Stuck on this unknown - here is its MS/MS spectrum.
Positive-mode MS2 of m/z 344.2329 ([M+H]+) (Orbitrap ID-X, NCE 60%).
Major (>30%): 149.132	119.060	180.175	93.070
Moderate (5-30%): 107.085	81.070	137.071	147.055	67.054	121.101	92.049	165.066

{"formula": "C20H29N3O2", "smiles": "C(=O)(c1cn[nH]c1C1CCOC1)N(C)CC12CC3CC(CC(C3)C1)C2"}
